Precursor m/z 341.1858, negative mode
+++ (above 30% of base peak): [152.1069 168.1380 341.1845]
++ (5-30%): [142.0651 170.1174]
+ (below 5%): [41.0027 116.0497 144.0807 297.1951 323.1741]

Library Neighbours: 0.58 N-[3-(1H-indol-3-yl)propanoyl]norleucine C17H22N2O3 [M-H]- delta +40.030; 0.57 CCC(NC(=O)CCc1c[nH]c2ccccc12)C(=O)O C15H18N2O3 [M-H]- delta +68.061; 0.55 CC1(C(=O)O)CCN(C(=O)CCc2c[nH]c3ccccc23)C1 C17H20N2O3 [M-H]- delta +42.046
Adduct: [M-H]-
Formula: C20H26N2O3
Fragments: 170.1174 C9H16NO2-; 168.1380 C10H18NO-; 152.1069 C9H14NO-
Class: Organic acids and derivatives > Carboxylic acids and derivatives > Amino acids, peptides, and analogues
Smiles: C1(CNC(=O)CCc2c[nH]c3ccccc23)(CC(=O)O)CCCCC1
Instrument: Orbitrap ID-X
Collision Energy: NCE 20/45/60 merged
